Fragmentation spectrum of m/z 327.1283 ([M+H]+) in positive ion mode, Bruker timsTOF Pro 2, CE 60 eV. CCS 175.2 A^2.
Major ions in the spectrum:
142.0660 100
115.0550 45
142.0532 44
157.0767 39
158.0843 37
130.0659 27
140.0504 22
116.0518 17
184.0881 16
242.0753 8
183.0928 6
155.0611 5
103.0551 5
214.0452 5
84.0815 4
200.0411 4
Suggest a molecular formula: C17H18N4OS. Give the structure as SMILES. N(C(=O)C(C)Sc1nnc2cc(C)c3ccccc3n12)C1CC1. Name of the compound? N-cyclopropyl-2-({5-methyl-[1,2,4]triazolo[4,3-a]quinolin-1-yl}sulfanyl)propanamide.
